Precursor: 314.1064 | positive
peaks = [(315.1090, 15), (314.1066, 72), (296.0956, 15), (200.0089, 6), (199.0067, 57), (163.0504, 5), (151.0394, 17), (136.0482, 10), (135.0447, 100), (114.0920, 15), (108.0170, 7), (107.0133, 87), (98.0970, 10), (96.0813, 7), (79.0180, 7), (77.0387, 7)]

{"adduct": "[M+H]+", "candidate_formulas": "C14H19NO5S (+2.3 ppm), C8H20N5O4PS (+5.6 ppm), C14H20ClN3OS (-7.8 ppm); 44 CHNOPSFCl formulas within 10 ppm", "formula": "C14H19NO5S", "precursor_ion": "C14H20NO5S+", "fragments": "199.0067 C8H7O4S+; 135.0447 C8H7O2+; 107.0133 C6H3O2+", "diagnostic_ions": "77.0387 = phenyl", "smiles": "C1COc2cc(S(=O)(=O)N3CC(C)C(CO)C3)ccc2O1", "instrument": "Bruker timsTOF Pro 2", "collision_energy": "stepped 20/40/60 eV", "ccs": "166.9"}
